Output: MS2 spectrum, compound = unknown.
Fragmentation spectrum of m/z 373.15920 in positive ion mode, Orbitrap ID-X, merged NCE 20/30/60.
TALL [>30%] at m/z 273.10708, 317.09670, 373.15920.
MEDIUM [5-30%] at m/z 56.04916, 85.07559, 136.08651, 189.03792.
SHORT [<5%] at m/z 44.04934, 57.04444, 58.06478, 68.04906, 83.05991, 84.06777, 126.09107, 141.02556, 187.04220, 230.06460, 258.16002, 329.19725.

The [M+H]+ assignment implies a neutral mass of 373.15920 - 1.0073 = 372.1519 Da.
5 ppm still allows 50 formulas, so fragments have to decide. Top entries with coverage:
C15H19F3N6O2 -0.6 ppm, 98%
C18H18F2N6O +2.4 ppm, 98%
C11H26FN6O3PS +2.8 ppm, 98%
C12H20N8O6 +3.6 ppm, 97%
C15H19F3N6O2 and C18H18F2N6O explain the fragments about equally well. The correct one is C15H19F3N6O2 (-0.6 ppm, RDBE 8).
How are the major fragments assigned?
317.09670 C11H12F3N6O2+, loss of butene (C4H8)
273.10708 C10H12F3N6+, loss of a Boc group, as isobutene + CO2 (C5H8O2)
189.03792 C6H4F3N4+, loss of C9H16N2O2
126.09107 C7H12NO+, loss of C8H8F3N5O
85.07559 C4H9N2+, loss of C11H11F3N4O2
84.06777 C4H8N2+, loss of C11H12F3N4O2
58.06478 C3H8N+, loss of C12H12F3N5O2
56.04916 C3H6N+, loss of C12H14F3N5O2
Substructures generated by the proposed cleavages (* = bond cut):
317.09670 *OC(=O)N1CCN(c2ccc3nnc(C(F)(F)F)n3n2)CC1
273.10708 *N1CCN(c2ccc3nnc(C(F)(F)F)n3n2)CC1
189.03792 *c1ccc2nnc(C(F)(F)F)n2n1
85.07559 *N1CCN(*)CC1
Identified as C1CN(c2ccc3nnc(C(F)(F)F)n3n2)CCN1C(=O)OC(C)(C)C (molecular formula C15H19F3N6O2).
